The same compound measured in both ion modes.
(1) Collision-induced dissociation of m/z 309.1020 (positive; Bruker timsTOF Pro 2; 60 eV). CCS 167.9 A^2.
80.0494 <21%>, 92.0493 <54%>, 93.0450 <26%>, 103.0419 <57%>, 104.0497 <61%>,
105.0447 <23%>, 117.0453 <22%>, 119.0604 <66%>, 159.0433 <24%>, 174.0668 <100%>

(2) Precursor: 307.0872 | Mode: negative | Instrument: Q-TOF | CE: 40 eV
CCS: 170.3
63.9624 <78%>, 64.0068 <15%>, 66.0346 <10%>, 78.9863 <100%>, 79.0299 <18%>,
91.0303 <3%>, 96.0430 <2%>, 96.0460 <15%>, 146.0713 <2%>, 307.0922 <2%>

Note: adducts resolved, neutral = 308.0947 from 309.1020 as [M+H]+; 308.0945 from 307.0872 as [M-H]-.
FORMULA	C13H16N4O3S
FRAGMENTS	from the [M-H]- precursor, 96.0460 C5H6NO-; 79.0299 C4H3N2-; 78.9863 CH3O2S-; 66.0346 C4H4N-; 63.9624 O2S-
SMILES	Cn1ncc(C(=O)NC2CCS(=O)(=O)C2)c1-n1cccc1
